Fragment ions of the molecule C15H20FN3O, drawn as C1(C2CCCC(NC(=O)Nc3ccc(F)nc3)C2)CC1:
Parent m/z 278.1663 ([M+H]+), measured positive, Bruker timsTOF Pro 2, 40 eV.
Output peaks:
[81.0703,21] [C6H9+];
[86.0406,29];
[91.0297,21];
[93.0455,129];
[96.0250,27] [C5H3FN+];
[113.0518,499] [C5H6FN2+];
[119.0249,148] [C6H3N2O+];
[139.0309,999] [C6H4FN2O+]
